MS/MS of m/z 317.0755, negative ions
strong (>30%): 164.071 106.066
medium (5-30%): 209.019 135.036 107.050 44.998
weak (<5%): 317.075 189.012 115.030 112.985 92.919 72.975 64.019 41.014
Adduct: [M-H]-
Formula: C16H15FN2O2S
Precursor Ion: C16H14FN2O2S-
Rdbe: 10
Name: N-[(2-fluorophenyl)carbamothioyl]-2-(2-methylphenoxy)acetamide
Smiles: Cc1ccccc1OCC(=O)NC(=S)Nc1ccccc1F
Instrument: Orbitrap ID-X, MSn scans merged into one pseudo-MS2
Collision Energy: stepped or merged NCE 15/20/40/60
